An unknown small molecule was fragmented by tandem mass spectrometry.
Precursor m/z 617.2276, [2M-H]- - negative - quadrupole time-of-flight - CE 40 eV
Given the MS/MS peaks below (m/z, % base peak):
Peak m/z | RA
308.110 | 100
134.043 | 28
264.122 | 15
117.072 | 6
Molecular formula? C16H17F2NO3. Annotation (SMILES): O=C(O)C1CN(C(=O)C2(C(F)F)CC2)CC1c1ccccc1.
